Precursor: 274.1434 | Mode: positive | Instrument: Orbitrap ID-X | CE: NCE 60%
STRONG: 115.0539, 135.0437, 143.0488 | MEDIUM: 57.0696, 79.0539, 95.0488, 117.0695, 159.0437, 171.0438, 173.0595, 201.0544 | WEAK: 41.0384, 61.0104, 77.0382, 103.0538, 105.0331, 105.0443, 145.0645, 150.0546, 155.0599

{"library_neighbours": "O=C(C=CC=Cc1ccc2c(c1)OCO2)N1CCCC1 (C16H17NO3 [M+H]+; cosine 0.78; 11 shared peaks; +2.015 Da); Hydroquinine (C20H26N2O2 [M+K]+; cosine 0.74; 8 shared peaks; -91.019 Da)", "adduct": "[M+H]+", "neutral_mass": "273.1365", "candidate_formulas": "C16H19NO3 (-1.4 ppm), C10H20N5O2P (+2.4 ppm), C11H22F3NOS (-4.7 ppm); 10 CHNOPSFCl formulas within 5 ppm", "formula": "C16H19NO3", "precursor_ion": "C16H20NO3+", "fragments": "143.0488 C10H7O+; 135.0437 C8H7O2+; 115.0539 C9H7+", "np_class": "Shikimates and Phenylpropanoids > Phenylpropanoids (C6-C3)", "smiles": "CC(C)CNC(=O)C=CC=Cc1ccc2c(c1)OCO2", "name": "Piperlonguminine"}
